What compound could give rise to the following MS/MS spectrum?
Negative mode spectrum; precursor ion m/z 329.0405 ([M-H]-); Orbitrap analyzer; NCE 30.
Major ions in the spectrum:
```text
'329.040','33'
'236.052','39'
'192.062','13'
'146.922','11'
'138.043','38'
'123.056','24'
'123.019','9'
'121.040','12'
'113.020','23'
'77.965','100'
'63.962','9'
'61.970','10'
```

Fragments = 236.052 C12H8F2NO2-, 192.062 C11H8F2N-, 138.043 C6H6N2O2-, 123.056 C6H7N2O-, 121.040 C6H5N2O-, 113.020 C6H3F2-, 77.965 NO2S-, 61.970 NOS-
Formula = C13H12F2N2O4S
Rdbe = 8
Groups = ester; sulfonamide; benzene ring; aryl fluoride
Smiles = CC1=NS(=O)(=O)N(C)C=C1C(=O)OCc1cc(F)ccc1F
Name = 2,5-DIFLUOROBENZYL 2,5-DIMETHYL-2H-1,2,6-THIADIAZINE-4-CARBOXYLATE 1,1-DIOXIDE
